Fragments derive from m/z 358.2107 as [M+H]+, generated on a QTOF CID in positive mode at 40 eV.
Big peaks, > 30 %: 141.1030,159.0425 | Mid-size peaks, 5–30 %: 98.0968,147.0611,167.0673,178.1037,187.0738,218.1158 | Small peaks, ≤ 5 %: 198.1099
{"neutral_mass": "357.2028", "fragments": "218.1158 C11H15F3N+, 187.0738 C10H10F3+, 159.0425 C8H6F3+, 141.1030 C7H13N2O+, 98.0968 C6H12N+", "formula": "C18H26F3N3O", "name": "3-methyl-1-[(piperidin-4-yl)methyl]-3-{1-[2-(trifluoromethyl)phenyl]propan-2-yl}urea", "smiles": "CC(Cc1ccccc1C(F)(F)F)N(C)C(=O)NCC1CCNCC1"}
